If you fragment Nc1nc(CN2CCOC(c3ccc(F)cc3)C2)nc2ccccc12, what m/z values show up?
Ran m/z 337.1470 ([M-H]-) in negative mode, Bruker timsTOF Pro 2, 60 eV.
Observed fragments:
+++ (> 30 %): 117.0463; 142.0410 [C8H4N3-]; 156.0565 [C9H6N3-]; 157.0640 [C11H9O-]. ++ (5–30 %): 102.0350; 170.0729 [C10H8N3-]; 183.0643. + (≤ 5 %): 109.0449 [C7H6F-]; 141.0466; 143.0617 [C9H7N2-]; 144.0552 [C8H6N3-]; 158.0597 [C10H8NO-]; 158.0745; 169.0492.
Collision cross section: 182.1
